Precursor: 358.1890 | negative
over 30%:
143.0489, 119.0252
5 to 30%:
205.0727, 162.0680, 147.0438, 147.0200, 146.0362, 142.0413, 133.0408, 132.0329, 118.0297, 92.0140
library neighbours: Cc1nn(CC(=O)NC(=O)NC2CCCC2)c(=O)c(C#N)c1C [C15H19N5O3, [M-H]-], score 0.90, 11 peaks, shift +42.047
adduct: [M-H]-
formula: C18H25N5O3
precursor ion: C18H24N5O3-
smiles: Cc1nn(CC(=O)NC(=O)NC2CCCC(C)C2C)c(=O)c(C#N)c1C
instrument: Bruker timsTOF Pro 2
collision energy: 60 eV
ccs: 197.4
